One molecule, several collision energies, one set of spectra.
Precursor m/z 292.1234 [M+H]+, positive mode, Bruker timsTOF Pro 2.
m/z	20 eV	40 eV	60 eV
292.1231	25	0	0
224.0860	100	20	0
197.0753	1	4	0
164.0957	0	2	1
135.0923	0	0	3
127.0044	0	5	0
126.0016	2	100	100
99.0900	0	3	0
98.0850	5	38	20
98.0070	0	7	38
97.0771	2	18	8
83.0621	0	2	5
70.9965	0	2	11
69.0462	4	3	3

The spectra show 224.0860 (C10H14N3OS+) as the strongest signal at low energy, with 126.0016 (C5H4NOS+) taking its place at high energy.
{"fragments": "224.0860 C10H14N3OS+, 126.0016 C5H4NOS+, 98.0850 C5H10N2+, 98.0070 C4H4NS+, 97.0771 C5H9N2+", "formula": "C13H17N5OS", "name": "2-(1H-imidazol-2-yl)-1-methyl-4-(4-methyl-1,3-thiazole-5-carbonyl)piperazine", "smiles": "Cc1ncsc1C(=O)N1CCN(C)C(c2ncc[nH]2)C1"}
